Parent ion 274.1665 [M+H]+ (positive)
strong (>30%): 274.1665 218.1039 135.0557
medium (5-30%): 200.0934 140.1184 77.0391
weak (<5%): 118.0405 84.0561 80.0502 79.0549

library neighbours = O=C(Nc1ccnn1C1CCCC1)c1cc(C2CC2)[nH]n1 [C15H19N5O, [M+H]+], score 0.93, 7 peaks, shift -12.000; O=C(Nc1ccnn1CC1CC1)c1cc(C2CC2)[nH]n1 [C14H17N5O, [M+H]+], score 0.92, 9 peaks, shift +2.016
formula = C14H19N5O
fragments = 218.1039 C10H12N5O+, 200.0934 C10H10N5+, 135.0557 C7H7N2O+
rdbe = 8
smiles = c1(C2CC2)cc(C(=O)Nc2ccnn2CC(C)C)n[nH]1
instrument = Bruker timsTOF Pro 2
collision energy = stepped 20/40/60 eV
ccs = 169.4
